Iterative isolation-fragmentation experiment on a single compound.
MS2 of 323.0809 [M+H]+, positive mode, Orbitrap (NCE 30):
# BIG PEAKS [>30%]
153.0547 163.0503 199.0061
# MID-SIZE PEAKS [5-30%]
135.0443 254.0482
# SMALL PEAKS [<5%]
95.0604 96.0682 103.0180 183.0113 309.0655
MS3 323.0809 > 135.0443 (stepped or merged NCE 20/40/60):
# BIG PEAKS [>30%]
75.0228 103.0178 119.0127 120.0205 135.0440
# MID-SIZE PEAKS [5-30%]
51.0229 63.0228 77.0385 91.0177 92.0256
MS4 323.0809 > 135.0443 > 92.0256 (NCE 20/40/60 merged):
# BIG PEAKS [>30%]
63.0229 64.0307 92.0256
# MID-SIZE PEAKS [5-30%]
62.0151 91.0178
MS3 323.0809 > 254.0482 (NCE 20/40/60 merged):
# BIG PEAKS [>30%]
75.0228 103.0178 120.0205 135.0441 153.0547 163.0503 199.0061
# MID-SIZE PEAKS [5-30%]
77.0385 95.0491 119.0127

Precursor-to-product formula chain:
C13H15N4O4S+ -(C5H8N4O2S)-> C8H7O2+ -(C2H3O)-> C6H4O+
C13H15N4O4S+ -(C2H3N3)-> C11H12NO4S+
Formula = C13H14N4O4S
Smiles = COC(=O)c1ccc(S(=O)(=O)N2CC(n3ccnn3)C2)cc1
